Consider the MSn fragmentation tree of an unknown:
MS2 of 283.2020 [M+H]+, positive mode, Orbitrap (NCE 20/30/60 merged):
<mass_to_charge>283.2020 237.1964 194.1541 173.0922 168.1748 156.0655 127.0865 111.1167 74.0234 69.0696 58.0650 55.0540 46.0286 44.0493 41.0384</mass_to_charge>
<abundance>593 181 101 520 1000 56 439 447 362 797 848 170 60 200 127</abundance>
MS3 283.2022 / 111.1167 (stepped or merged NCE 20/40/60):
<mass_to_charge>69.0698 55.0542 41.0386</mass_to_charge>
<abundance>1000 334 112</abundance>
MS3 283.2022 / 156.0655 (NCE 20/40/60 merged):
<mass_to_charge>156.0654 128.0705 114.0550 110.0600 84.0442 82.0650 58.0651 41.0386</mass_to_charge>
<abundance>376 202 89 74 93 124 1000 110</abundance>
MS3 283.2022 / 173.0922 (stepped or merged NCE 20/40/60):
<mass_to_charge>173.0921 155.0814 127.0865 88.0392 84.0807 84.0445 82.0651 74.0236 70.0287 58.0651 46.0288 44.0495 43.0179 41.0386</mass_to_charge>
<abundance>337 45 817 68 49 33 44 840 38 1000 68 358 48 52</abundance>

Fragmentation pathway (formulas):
C15H27N2O3+, minus C7H12N2O3 gives C8H15+
C15H27N2O3+, minus C8H17N gives C7H10NO3+
C15H27N2O3+, minus C8H14 gives C7H13N2O3+
Formula: C15H26N2O3
Smiles: C1CC1N(C(=O)CC(N)C(=O)O)C1CCC(CC)CC1
